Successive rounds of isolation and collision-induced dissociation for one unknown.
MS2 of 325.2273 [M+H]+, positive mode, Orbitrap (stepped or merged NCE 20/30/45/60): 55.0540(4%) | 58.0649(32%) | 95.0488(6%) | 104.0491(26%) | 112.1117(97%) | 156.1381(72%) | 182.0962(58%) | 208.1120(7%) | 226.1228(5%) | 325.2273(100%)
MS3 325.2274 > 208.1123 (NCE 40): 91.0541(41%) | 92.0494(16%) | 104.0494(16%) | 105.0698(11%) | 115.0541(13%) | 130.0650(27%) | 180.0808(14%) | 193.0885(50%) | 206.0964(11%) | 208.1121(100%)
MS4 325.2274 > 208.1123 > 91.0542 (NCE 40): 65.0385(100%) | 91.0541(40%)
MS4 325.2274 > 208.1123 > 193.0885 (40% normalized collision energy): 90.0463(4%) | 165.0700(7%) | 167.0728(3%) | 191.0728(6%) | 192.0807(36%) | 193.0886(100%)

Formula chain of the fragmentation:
C21H29N2O+ -(C6H15NO)-> C15H14N+ -(C8H7N)-> C7H7+
C21H29N2O+ -(C6H15NO)-> C15H14N+ -(CH3)-> C14H11N+
{"formula": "C21H28N2O", "smiles": "c1(N(CC(O)CN2CCCCCC2)c2ccccc2)ccccc1"}
